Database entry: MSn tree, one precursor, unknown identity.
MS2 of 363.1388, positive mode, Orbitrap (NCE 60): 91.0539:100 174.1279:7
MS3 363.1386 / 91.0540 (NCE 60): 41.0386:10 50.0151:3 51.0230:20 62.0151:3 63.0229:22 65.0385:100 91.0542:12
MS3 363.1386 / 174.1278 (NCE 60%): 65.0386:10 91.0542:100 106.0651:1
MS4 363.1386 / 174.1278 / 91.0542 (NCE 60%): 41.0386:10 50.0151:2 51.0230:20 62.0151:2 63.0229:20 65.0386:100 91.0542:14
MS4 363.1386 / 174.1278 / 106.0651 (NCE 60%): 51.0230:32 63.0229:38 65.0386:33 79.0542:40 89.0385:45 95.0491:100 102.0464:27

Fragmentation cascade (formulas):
C20H25Cl2N2+, minus C13H18Cl2N2 gives C7H7+
C20H25Cl2N2+, minus C8H9Cl2N gives C12H16N+, minus C5H9N gives C7H7+
C20H25Cl2N2+, minus C8H9Cl2N gives C12H16N+, minus C5H8 gives C7H8N+
Which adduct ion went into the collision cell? [M+H]+
What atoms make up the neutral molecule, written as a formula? C20H24Cl2N2
What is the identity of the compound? NAE-IN-M22
Structure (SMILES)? Clc1ccc(CCNC2CCN(Cc3ccccc3)CC2)c(Cl)c1
